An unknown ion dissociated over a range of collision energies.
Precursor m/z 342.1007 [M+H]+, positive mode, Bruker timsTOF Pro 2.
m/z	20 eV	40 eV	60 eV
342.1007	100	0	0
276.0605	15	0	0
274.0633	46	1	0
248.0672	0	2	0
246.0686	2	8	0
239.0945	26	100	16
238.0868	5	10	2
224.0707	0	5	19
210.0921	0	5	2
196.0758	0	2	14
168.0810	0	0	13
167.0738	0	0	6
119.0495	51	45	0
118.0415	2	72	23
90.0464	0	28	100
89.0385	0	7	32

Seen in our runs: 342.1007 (C18H17ClN3O2+) tops the low-energy scan, 90.0464 (C7H6+) tops the high-energy scan.
fragments	274.0633 C15H13ClNO2+; 238.0868 C15H12NO2+; 224.0707 C14H10NO2+; 196.0758 C13H10NO+; 119.0495 C8H7O+; 90.0464 C7H6+; 89.0385 C7H5+
formula	C18H16ClN3O2
smiles	COc1ccc(Cl)c(NC(=O)c2ccc(Cn3ccnc3)cc2)c1
